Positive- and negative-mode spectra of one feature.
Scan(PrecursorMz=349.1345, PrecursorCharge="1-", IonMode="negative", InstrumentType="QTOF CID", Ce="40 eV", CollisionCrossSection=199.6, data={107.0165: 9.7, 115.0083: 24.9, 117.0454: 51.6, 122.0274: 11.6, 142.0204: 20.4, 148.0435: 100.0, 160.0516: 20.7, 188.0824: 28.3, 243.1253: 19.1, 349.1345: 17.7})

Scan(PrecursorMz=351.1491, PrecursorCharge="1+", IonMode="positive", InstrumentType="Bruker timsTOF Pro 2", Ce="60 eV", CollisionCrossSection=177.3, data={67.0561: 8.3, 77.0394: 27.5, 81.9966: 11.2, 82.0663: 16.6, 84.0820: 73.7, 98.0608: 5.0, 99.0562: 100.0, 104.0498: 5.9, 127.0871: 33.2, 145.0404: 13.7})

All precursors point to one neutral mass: 350.1418 from 349.1345 as [M-H]-, 350.1418 from 351.1491 as [M+H]+.
1. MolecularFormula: C16H22N4O3S
2. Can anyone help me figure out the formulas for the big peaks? from the [M-H]- precursor, 188.0824 C10H10N3O-, 160.0516 C8H6N3O-, 148.0435 C5H10NO2S-, 142.0204 C5H6N2OS-, 117.0454 C7H5N2-
3. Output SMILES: CCCS(=O)(=O)NC1CCN(c2nc(-c3ccccc3)no2)CC1
